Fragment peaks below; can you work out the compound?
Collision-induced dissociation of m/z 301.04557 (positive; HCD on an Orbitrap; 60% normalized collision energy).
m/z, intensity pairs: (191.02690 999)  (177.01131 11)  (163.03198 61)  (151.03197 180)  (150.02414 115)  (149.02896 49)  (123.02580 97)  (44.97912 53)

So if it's [M+H]+, the molecule itself is 301.04557 - 1.0073 = 300.0383 Da.
A 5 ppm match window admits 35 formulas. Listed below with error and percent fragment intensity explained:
C12H10F2N2O3S +0.9 ppm, 100%
C15H12N2OS2 -2.7 ppm, 100%
C7H11ClF2N6OS +3.8 ppm, 100%
C15H9FN2O2S +4.7 ppm, 100%
Coverage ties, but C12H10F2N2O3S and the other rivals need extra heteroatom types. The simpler C15H12N2OS2 is right (-2.7 ppm; RDBE 11).
MS2 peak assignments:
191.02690 C9H7N2OS+, loss of C6H6S
163.03198 C8H7N2S+, loss of C7H6OS
151.03197 C7H7N2S+, loss of C8H6OS
150.02414 C7H6N2S+, loss of C8H7OS
123.02580 C7H7S+, loss of C8H6N2OS
Putative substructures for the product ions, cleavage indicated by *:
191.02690 *CC(=O)Nc1ccc2scnc2c1
151.03197 *Nc1ccc2scnc2c1
150.02414 *Nc1ccc2scnc2c1
123.02580 *CSc1ccccc1
Structure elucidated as O=C(CSc1ccccc1)Nc1ccc2scnc2c1; its formula is C15H12N2OS2.
